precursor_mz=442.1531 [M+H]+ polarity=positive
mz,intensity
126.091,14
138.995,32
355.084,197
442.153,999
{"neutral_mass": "441.1455", "formula": "C23H24ClN3O4", "neutral_losses": "C4H9NO (morpholine) to 355.084", "smiles": "O=C1C(=O)N(CCCN2CCOCC2)C(c2cccnc2)C1=C(O)c1ccc(Cl)cc1", "instrument": "Orbitrap ID-X", "collision_energy": "NCE 20"}
